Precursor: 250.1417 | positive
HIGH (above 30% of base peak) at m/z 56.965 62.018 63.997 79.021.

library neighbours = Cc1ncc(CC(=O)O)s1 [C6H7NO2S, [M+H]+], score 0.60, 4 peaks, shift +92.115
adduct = [M+Na]+
candidate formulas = C12H21NO3 (+1.5 ppm)
formula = C12H21NO3
instrument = Orbitrap ID-X
collision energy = 60% (normalized)
